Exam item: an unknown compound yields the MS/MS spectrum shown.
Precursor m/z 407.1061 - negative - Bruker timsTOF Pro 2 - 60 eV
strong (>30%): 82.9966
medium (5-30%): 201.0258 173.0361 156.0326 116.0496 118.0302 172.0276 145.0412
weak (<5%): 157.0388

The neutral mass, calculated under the [M-H]- assumption, is 407.1061 + 1.0073 = 408.1134 Da.
formula_candidates=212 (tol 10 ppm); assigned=C22H20N2O4S; error=-2.5 ppm; rdbe=14
Assign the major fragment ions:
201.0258 C11H7NOS-, loss of C11H12NO3
145.0412 C8H5N2O-, loss of C14H14O3S
118.0302 C7H4NO-, loss of C15H15NO3S
116.0496 C8H6N-, loss of C14H13NO4S
82.9966 C4H3S-, loss of C18H16N2O4
We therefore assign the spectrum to C(=O)(NC(Cc1ccccc1)C(=O)OC)c1cccc(NC(=O)c2cccs2)c1, a compound of formula C22H20N2O4S.
